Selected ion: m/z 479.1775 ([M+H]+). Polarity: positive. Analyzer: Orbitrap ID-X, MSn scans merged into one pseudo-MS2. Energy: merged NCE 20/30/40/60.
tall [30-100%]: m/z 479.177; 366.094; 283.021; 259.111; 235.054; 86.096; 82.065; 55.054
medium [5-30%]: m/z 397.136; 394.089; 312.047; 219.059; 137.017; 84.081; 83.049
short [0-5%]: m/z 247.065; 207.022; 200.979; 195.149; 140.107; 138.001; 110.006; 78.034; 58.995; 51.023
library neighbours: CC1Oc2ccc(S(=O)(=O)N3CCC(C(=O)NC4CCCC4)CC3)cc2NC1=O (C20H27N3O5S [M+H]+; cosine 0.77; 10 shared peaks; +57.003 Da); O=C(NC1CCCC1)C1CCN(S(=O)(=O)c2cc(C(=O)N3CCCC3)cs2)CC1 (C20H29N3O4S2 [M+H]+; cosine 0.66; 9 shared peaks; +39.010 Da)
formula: C22H30N4O4S2
fragments: 366.094 C16H20N3O3S2+, 283.021 C11H11N2O3S2+, 259.111 C11H19N2O3S+, 86.096 C5H12N+, 82.065 C5H8N+
diagnostic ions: 84.081 = tetrahydropyridinium (piperidine type)
groups: amide; sulfonamide; piperidine; thiophene
name: 1-{[5-(5-CYCLOBUTYL-1,2,4-OXADIAZOL-3-YL)-2-METHYLTHIOPHEN-3-YL]SULFONYL}-4-(PIPERIDINE-1-CARBONYL)PIPERIDINE
smiles: Cc1sc(-c2noc(C3CCC3)n2)cc1S(=O)(=O)N1CCC(C(=O)N2CCCCC2)CC1
